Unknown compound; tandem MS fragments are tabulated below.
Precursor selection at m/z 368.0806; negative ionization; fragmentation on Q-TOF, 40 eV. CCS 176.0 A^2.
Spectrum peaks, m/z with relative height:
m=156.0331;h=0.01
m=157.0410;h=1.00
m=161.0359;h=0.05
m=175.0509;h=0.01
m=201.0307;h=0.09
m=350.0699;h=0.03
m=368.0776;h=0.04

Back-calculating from [M-H]-, 368.0806 + 1.0073 yields a neutral mass of 369.0879 Da.
Only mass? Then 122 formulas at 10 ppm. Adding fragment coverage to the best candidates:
C18H16N3O4P +0.1 ppm, 100%
C19H16ClN3O3 -0.4 ppm, 100%
C17H12FN5O4 +1.5 ppm, 100%
Coverage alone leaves C19H16ClN3O3 and C18H16N3O4P tied. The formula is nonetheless C19H16ClN3O3 (-0.4 ppm, RDBE 13).
Here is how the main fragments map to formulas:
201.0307 C10H5N2O3-, loss of C9H10ClN
161.0359 C8H5N2O2-, loss of C11H10ClNO
157.0410 C9H5N2O-, loss of C10H10ClNO2
Compound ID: 3-[2-(5-chloro-1,2,3,4-tetrahydroisoquinolin-2-yl)-2-oxoethyl]-1,2,3,4-tetrahydroquinazoline-2,4-dione; molecular formula C19H16ClN3O3; SMILES c1ccc2[nH]c(=O)n(CC(=O)N3CCc4c(Cl)cccc4C3)c(=O)c2c1
